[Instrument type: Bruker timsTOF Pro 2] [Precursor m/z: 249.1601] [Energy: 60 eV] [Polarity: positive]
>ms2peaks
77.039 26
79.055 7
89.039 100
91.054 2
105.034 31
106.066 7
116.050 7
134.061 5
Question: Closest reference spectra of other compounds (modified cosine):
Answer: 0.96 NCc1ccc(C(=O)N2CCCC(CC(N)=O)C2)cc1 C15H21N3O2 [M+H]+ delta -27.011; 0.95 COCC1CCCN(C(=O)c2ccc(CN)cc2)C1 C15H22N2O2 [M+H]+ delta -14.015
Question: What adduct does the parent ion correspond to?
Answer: [M+H]+
Question: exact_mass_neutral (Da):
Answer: 248.1525
Question: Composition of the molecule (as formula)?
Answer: C14H20N2O2
Question: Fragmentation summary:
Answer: 105.034 C7H5O+, 89.039 C7H5+, 77.039 C6H5+
Question: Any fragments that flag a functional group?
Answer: 105.034 = benzoyl, 91.054 = benzyl/tropylium, 77.039 = phenyl
Question: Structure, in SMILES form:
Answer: COCC1CCCN1C(=O)c1ccc(CN)cc1
